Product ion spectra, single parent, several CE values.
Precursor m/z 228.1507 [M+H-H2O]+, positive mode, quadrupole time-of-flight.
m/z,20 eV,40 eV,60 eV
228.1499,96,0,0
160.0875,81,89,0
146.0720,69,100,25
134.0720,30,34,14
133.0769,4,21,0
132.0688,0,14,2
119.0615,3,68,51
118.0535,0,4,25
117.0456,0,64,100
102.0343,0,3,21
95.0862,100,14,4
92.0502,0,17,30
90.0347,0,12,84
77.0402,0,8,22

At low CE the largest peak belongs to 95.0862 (C7H11+); by high CE, 117.0456 (C7H5N2+) is largest.
Neutral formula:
C14H19N3O
Putative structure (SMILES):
Cc1ccnc(N2CCCC(C)(O)CC2)c1C#N
